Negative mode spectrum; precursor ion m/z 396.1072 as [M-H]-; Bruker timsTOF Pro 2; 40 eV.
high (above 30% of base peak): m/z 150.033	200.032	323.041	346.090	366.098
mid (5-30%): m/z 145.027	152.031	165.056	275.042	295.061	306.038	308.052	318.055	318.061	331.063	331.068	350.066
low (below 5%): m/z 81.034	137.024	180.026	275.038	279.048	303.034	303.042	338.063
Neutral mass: 397.1137. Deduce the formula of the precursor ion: C19H17F3NO5-. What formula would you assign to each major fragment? 366.098 C18H15F3NO4-; 346.090 C18H14F2NO4-; 323.041 C15H8F3NO4-; 295.061 C17H11O5-; 200.032 C9H5F3NO-; 165.056 C9H9O3-; 150.033 C8H6O3-; 145.027 C7H4F3-. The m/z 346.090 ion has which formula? C18H14F2NO4-. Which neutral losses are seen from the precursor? CH2O (formaldehyde) to 366.098. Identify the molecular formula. C19H18F3NO5. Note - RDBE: 10. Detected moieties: amide; alcohol; methoxy; benzene ring; trifluoromethyl. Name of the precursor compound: N-{2-hydroxy-1-[4-(trifluoromethyl)phenyl]ethyl}-8-methoxy-2,3-dihydro-1,4-benzodioxine-6-carboxamide. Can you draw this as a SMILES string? COc1cc(C(=O)NC(CO)c2ccc(C(F)(F)F)cc2)cc2c1OCCO2.
